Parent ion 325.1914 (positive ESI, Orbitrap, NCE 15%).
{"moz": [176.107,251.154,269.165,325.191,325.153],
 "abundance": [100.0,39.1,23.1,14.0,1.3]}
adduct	[M+H]+
formula	C20H24N2O2
fragments	269.165 C17H21N2O+; 251.154 C17H19N2+; 176.107 C11H14NO+
groups	amide; benzene ring
smiles	c1ccccc1N(CCN(C(=O)CC)c1ccccc1)C(=O)CC
name	N-phenyl-N-[2-(propionylanilino)ethyl]propanamide
